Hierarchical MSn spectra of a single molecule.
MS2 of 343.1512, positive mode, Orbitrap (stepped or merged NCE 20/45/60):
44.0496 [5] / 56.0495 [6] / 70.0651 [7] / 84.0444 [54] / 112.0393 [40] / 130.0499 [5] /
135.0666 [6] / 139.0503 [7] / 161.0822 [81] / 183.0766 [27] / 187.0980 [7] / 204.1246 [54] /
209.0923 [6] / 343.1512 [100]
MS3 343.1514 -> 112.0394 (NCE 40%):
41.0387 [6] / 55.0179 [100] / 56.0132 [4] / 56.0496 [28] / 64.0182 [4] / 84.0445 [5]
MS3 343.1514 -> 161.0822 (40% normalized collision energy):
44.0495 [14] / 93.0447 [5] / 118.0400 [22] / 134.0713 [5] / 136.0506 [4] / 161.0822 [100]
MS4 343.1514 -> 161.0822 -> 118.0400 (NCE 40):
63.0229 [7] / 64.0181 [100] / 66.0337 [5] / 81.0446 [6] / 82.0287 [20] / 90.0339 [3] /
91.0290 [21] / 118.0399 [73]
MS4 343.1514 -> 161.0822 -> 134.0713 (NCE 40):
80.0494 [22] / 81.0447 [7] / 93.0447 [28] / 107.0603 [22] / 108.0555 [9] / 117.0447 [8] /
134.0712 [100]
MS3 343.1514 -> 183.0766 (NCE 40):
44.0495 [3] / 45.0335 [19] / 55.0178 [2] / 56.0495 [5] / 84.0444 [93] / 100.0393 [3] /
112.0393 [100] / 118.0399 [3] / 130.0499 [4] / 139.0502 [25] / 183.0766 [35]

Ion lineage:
C16H19N6O3+ -(C11H13N5O)-> C5H6NO2+
C16H19N6O3+ -(C8H10N2O3)-> C8H9N4+ -(C2H5N)-> C6H4N3+
C16H19N6O3+ -(C8H10N2O3)-> C8H9N4+ -(CHN)-> C7H8N3+
C16H19N6O3+ -(C8H8N4)-> C8H11N2O3+
- Which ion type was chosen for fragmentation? [M+H]+
- From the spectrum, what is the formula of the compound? C16H18N6O3
- Which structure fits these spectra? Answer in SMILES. O=C(CN1C(=O)CCC1=O)N1CCN(c2ncnc3[nH]ccc23)CC1
